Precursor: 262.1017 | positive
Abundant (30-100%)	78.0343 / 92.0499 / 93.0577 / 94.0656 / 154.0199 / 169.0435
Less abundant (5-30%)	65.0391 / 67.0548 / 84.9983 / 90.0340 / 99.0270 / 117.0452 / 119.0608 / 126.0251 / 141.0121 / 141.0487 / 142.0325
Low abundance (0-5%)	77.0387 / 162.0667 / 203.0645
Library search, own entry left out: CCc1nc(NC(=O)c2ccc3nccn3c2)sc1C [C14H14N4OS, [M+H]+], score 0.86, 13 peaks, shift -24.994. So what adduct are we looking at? [M+H]+. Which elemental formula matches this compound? C13H15N3OS. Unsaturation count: 8. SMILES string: CCc1nc(NC(=O)c2ccc(C)nc2)sc1C. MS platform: Bruker timsTOF Pro 2. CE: 60 eV. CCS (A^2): 162.1.
